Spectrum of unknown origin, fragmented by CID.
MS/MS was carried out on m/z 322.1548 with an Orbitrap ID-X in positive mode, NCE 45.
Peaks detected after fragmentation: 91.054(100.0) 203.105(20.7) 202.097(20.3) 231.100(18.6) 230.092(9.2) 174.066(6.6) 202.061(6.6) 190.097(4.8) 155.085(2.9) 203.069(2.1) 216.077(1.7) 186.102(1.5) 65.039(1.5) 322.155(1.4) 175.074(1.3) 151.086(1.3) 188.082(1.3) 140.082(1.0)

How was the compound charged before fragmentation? [M+H]+. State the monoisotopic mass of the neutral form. 321.1477. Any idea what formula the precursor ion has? C19H20N3O2+. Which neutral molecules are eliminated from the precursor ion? C7H8 (toluene) to 230.092. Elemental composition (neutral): C19H19N3O2. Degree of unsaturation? 12. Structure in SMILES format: CCn1ccnc(Nc2ccc(OCc3ccccc3)cc2)c1=O.
